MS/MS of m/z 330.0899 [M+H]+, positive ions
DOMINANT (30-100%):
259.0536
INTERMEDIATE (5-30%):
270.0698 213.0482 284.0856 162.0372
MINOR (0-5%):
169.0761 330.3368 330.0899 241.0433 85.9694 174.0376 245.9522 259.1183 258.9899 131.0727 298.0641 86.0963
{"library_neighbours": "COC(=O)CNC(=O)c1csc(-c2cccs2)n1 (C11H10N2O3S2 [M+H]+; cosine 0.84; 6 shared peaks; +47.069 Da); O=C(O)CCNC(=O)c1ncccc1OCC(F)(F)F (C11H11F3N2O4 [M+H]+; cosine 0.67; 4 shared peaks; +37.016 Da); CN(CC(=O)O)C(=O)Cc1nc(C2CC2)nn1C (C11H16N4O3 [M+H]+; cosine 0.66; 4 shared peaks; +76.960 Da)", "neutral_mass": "329.0834", "candidate_formulas": "C11H22Cl2N3O2P (-0.1 ppm), C13H13F2N3O5 (+0.9 ppm), C14H17F2N3S2 (-1.7 ppm), C16H15N3O3S (-2.4 ppm), C24H11NO (-4.4 ppm); 37 CHNOPSFCl formulas within 5 ppm", "formula": "C16H15N3O3S", "neutral_losses": "CH2O2 (formic acid (or H2O + CO)) to 284.0856", "smiles": "COC(=O)CNC(=O)c1csc(-c2cc3ccccc3n2C)n1", "instrument": "Orbitrap ID-X", "collision_energy": "NCE 30%"}
